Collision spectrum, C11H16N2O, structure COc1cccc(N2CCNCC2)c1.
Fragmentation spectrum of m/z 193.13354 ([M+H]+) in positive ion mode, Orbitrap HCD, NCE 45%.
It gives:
44.04941 151 C2H6N+
118.06491 69 C8H8N+
119.07273 215 C8H9N+
135.06770 232 C8H9NO+
136.07547 76 C8H10NO+
148.07546 111 C9H10NO+
150.09114 999 C9H12NO+
193.13336 154 C11H17N2O+
